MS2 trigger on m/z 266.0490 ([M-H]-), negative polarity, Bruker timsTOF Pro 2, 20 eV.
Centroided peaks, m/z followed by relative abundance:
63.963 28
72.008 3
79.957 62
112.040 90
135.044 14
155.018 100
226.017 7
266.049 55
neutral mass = 267.0565
precursor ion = C12H12NO4S-
formula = C12H13NO4S
rdbe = 7
groups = carboxylic acid, sulfonamide, benzene ring, alkyne
smiles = C#CCN(CC(=O)O)S(=O)(=O)Cc1ccccc1
